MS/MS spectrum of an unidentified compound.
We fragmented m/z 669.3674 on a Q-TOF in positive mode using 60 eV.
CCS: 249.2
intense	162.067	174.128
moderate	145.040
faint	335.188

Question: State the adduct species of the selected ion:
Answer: [2M+H]+
Question: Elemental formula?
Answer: C20H22N4O
Question: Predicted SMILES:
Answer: CC(Nc1cc(=O)n2ccccc2n1)c1cccc(N2CCCC2)c1
